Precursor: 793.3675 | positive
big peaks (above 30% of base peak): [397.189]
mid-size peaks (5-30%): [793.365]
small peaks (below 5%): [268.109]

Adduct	[2M+H]+
Formula	C21H24N4O4
Precursor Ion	C42H49N8O8+
Groups	carboxylic acid, amide, benzene ring, piperidine, pyrazole
Name	1-[3-(4,5,6,7-tetrahydro-1H-indazole-3-amido)benzoyl]piperidine-2-carboxylic acid
Smiles	O=C(c1cccc(NC(=O)c2n[nH]c3c2CCCC3)c1)N1CCCCC1C(=O)O
Instrument	Bruker timsTOF Pro 2
Collision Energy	20 eV
Ccs	293.1
